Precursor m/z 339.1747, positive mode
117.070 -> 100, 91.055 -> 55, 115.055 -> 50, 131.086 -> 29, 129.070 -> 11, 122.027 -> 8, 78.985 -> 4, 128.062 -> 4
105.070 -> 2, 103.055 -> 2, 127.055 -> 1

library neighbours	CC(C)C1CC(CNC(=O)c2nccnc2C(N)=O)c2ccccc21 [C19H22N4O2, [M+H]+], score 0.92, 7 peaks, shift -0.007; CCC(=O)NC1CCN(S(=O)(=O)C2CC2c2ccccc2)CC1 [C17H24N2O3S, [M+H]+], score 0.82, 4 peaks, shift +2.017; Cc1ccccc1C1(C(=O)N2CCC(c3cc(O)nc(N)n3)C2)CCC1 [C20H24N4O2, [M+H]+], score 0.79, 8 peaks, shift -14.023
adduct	[M+H]+
formula	C17H26N2O3S
precursor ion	C17H27N2O3S+
smiles	CC(C)C1CC(CNC(=O)CN(C)S(C)(=O)=O)c2ccccc21
instrument	Bruker timsTOF Pro 2
collision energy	60 eV
ccs	178.6
